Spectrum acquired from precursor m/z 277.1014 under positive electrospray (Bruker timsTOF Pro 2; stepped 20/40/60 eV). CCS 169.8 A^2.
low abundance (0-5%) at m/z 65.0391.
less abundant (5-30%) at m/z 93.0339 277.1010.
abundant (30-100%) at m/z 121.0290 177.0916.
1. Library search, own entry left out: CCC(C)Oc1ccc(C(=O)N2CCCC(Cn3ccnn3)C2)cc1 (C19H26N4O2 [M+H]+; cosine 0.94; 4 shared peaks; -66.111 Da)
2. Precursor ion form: [M+H]+
3. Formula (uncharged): C14H16N2O2S
4. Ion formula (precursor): C14H17N2O2S+
5. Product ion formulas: 177.0916 C11H13O2+, 121.0290 C7H5O2+, 93.0339 C6H5O+, 65.0391 C5H5+
6. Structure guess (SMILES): CC(C)COc1ccc(C(=O)Nc2nccs2)cc1
